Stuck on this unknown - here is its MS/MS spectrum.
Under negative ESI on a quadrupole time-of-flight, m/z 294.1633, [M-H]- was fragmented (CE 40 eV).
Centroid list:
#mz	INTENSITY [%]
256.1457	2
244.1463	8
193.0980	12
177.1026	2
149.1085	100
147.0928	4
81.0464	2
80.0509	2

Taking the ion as [M-H]-, the neutral mass is 294.1633 + 1.0073 = 295.1706 Da.
Elemental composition C15H22FN3O2 (+3.3 ppm, RDBE 6), picked from 15 formulas within 10 ppm.
Going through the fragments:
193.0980 C10H13N2O2-, loss of C5H8FN
149.1085 C9H13N2-, loss of C6H8FNO2
147.0928 C9H11N2-, loss of C6H10FNO2
These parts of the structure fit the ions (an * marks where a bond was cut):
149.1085 *c1cc(C2CCCCC2)n[nH]1
147.0928 *c1cc(C2CCCCC2)n[nH]1
Record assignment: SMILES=O=C(c1cc(C2CCCCC2)n[nH]1)N1CC(F)CC1CO; formula=C15H22FN3O2
